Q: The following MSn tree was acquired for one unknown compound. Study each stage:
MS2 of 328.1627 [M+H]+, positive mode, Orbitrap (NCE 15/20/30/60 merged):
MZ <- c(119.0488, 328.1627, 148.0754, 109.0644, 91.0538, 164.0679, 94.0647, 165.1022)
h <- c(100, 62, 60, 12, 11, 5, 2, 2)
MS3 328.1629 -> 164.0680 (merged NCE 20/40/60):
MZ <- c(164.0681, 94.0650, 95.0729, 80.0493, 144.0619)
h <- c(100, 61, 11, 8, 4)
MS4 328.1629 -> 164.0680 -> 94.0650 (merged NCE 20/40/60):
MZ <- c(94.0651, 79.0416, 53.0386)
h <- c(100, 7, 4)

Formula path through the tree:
C16H21F3N3O+ -(C9H12N2O)-> C7H9F3N+ -(CHF3)-> C6H8N+
1. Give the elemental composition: C16H20F3N3O
2. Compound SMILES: NCCc1ccc(C(=O)NCC23CNCC2(C(F)(F)F)C3)cc1
3. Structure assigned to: rac-4-(2-aminoethyl)-N-{[(1R,5S)-5-(trifluoromethyl)-3-azabicyclo[3.1.0]hexan-1-yl]methyl}benzamide
